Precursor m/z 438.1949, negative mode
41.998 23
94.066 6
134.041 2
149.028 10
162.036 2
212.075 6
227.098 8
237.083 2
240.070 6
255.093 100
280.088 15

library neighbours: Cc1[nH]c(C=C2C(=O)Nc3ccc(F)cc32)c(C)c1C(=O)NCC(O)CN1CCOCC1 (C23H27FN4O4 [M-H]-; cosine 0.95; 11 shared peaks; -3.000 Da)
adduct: [M-H]-
candidate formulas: C17H34ClN5O4S (+0.4 ppm), C23H26FN5O3 (+0.5 ppm), C19H30F4N3O2P (+2.3 ppm), C17H28F3N5O5 (-4.7 ppm); 62 CHNOPSFCl formulas within 5 ppm
formula: C23H26FN5O3
fragments: 227.098 C14H12FN2-, 212.075 C13H9FN2-, 94.066 C6H8N-, 41.998 CNO-
diagnostic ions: 41.998 = cyanate
smiles: C1(=O)Nc2ccc(F)cc2C1=Cc1[nH]c(C)c(C(=O)NC2CCN(C(=O)N(C)C)C2)c1C
name: Vorolanib
instrument: Orbitrap ID-X
collision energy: NCE 60%
